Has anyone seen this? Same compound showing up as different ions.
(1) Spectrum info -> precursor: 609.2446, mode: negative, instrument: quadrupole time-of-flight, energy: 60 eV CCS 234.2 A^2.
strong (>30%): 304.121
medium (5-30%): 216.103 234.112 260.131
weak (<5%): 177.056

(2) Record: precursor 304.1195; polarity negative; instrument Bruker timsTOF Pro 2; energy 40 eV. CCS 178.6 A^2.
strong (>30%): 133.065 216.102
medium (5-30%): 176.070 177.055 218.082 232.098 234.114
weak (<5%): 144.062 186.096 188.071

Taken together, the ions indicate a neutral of 305.1259 from 609.2446 as [2M-H]-; 305.1268 from 304.1195 as [M-H]-.
Formula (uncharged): C16H19NO5. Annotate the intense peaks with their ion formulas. from the [2M-H]- precursor, 304.121 C16H18NO5-, 260.131 C15H18NO3-, 234.112 C13H16NO3-, 216.103 C13H14NO2-. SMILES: CC1CN(C(=O)c2ccc3c(c2)CCOC3)CC(C(=O)O)O1.
